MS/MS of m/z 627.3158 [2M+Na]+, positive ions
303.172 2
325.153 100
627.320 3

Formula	C17H22N2O3
Instrument	Bruker timsTOF Pro 2
Collision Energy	20 eV
Ccs	238.0
